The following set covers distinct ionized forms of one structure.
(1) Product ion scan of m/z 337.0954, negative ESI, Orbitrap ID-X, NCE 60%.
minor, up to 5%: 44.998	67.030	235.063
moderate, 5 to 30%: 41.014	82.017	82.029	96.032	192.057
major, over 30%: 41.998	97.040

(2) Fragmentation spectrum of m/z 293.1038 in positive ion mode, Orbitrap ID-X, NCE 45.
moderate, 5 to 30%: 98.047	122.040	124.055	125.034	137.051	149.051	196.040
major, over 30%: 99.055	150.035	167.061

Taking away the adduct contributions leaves 292.0972 from 337.0954 as [M+HCOO]-, 292.0965 from 293.1038 as [M+H]+.
Assigned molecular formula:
C13H13FN4O3
Annotate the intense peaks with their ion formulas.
from the [M+H]+ precursor, 167.061 C8H8FN2O+, 150.035 C8H5FNO+, 125.034 C5H5N2O2+, 122.040 C7H5FN+, 99.055 C4H7N2O+
Candidate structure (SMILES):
C(Nc1ccc(F)c(C(N)=O)c1)C(=O)Nc1cc(C)on1
